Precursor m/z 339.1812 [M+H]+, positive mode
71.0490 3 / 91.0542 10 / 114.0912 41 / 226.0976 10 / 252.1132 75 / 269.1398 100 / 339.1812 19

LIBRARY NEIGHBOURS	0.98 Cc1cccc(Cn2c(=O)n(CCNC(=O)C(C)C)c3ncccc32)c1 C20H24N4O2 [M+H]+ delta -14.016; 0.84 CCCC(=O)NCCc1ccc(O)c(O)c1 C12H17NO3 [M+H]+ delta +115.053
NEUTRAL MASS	338.1743
CANDIDATE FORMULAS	C15H27FO7 (-0.5 ppm), C11H26N6O4S (+0.9 ppm), C19H22N4O2 (-1.0 ppm), C12H22N10S (-3.1 ppm), C12H19FN10O (+3.5 ppm); 20 CHNOPSFCl formulas within 5 ppm
FORMULA	C19H22N4O2
PRECURSOR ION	C19H23N4O2+
FRAGMENTS	269.1398 C15H17N4O+; 252.1132 C15H14N3O+; 226.0976 C13H12N3O+; 114.0912 C6H12NO+; 91.0542 C7H7+
GROUPS	amide, benzene ring, pyridine, imidazole
SMILES	CCCC(=O)NCCn1c(=O)n(Cc2ccccc2)c2cccnc21
NAME	N-(2-{1-BENZYL-2-OXO-1H,2H,3H-IMIDAZO[4,5-B]PYRIDIN-3-YL}ETHYL)BUTANAMIDE
INSTRUMENT	Orbitrap ID-X
COLLISION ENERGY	30% (normalized)
